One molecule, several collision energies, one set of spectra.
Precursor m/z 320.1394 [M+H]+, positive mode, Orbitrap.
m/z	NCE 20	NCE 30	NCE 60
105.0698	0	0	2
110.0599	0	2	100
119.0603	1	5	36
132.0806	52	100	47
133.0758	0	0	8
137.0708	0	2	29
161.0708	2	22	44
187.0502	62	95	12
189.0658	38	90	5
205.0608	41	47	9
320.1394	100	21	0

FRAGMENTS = 189.0658 C10H9N2O2+, 187.0502 C10H7N2O2+, 161.0708 C9H9N2O+, 132.0806 C9H10N+, 119.0603 C7H7N2+
FORMULA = C19H17N3O2
SMILES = Cc1ccc2ncc(C(=O)N3CCc4ccccc4C3)c(=O)n2c1
